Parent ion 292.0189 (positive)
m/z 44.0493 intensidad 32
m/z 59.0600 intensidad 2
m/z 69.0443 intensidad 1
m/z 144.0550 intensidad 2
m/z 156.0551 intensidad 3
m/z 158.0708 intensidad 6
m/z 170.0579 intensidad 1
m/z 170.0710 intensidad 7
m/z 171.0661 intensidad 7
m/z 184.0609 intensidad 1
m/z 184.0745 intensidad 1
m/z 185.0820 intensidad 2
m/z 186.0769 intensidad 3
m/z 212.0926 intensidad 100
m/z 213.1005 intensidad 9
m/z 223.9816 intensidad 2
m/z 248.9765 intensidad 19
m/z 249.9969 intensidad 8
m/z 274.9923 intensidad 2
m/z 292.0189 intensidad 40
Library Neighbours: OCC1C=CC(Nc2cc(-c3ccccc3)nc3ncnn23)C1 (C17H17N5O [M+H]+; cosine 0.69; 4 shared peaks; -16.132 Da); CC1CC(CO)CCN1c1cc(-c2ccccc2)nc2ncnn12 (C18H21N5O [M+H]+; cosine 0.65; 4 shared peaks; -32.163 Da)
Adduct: [M+H]+
Neutral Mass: 291.0120
Formula: C11H10BrN5
Fragments: 248.9765 C9H6BrN4+, 212.0926 C11H10N5+, 44.0493 C2H6N+
Neutral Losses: BrH (hydrogen bromide) to 212.0926
Rdbe: 9
Class: Organoheterocyclic compounds > Diazanaphthalenes > Benzodiazines
Smiles: Brc1c(NC2=NCCN2)ccc2nccnc12
Name: brimonidine
Instrument: Orbitrap ID-X
Collision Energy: NCE 45
